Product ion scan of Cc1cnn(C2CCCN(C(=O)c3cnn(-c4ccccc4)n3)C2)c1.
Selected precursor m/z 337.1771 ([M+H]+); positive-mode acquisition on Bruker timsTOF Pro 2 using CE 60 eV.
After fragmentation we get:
77.039: 5%, 89.039: 18%,
90.036: 6%, 116.050: 24%,
117.045: 39%, 172.051: 100%
